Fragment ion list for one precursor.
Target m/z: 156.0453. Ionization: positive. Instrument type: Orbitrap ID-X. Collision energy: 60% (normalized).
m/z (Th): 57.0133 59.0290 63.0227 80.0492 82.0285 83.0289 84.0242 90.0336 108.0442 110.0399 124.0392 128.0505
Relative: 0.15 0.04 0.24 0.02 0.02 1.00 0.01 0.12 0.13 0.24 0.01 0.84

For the [M+H]+ case the neutral comes to 156.0453 - 1.0073 = 155.0380 Da.
Which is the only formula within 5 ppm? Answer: C7H6FNO2 (-1.5 ppm, RDBE 5).
Going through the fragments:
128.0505 C6H7FNO+, loss of carbon monoxide (CO)
110.0399 C6H5FN+, loss of formic acid (or H2O + CO) (CH2O2)
108.0442 C6H6NO+, loss of CHFO
90.0336 C6H4N+, loss of CH3FO2
63.0227 C5H3+, loss of C2H4FNO2
Possible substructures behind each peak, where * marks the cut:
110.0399 *Cc1ccc(F)cn1
90.0336 *Cc1ccc(*)cn1
On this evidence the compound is 2-(5-FLUOROPYRIDIN-2-YL)ACETIC ACID (C7H6FNO2), SMILES O=C(O)Cc1ccc(F)cn1.
